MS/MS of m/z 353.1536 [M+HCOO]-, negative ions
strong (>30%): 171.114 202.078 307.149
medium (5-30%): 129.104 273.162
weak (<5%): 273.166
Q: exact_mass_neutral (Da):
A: 308.1558
Q: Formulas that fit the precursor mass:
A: C16H24N2O2S (-1.5 ppm), C24H20 (-3.6 ppm), C15H29ClO2S (-7.4 ppm), C8H20F4N6O2 (-9.7 ppm); 29 CHNOPSFCl formulas within 10 ppm
Q: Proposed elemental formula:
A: C16H24N2O2S
Q: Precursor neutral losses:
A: CH2O2 (formic acid from the adduct) to 307.149
Q: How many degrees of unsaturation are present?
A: 6
Q: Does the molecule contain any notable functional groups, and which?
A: amide, thioether, benzene ring
Q: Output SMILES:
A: Cc1cccc(CSCC(=O)NCC(=O)NC(C)(C)C)c1
Q: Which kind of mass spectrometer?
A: Bruker timsTOF Pro 2
Q: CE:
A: 20 eV
Q: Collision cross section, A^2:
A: 186.6
